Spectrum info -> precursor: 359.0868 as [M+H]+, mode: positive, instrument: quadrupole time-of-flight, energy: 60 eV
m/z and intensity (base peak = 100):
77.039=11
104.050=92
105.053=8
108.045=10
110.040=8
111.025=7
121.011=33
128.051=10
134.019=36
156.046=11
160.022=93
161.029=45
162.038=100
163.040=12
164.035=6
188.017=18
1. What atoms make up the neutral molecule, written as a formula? C18H15FN2O3S
2. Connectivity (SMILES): COc1cc(F)c(NC(=O)c2cnc(-c3ccccc3)s2)cc1OC
